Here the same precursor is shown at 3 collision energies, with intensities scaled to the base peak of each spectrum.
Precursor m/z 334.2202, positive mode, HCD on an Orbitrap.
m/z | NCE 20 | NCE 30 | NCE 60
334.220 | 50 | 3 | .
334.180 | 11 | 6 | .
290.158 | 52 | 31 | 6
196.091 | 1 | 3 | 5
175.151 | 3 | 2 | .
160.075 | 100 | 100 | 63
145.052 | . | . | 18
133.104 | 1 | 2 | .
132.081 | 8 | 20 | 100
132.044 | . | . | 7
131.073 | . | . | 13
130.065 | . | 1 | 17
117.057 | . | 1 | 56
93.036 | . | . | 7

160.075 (C10H10NO+) is most intense at low collision energy but is overtaken by 132.081 (C9H10N+) at high collision energy.
adduct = [M+H]+
fragments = 290.158 C16H24NO2Si+, 160.075 C10H10NO+, 145.052 C9H7NO+, 132.081 C9H10N+, 131.073 C9H9N+, 130.065 C9H8N+, 117.057 C8H7N+
formula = C19H31NO2Si
smiles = CC(C)[Si](OC1CCCC(=O)c2cccnc21)(C(C)C)C(C)C
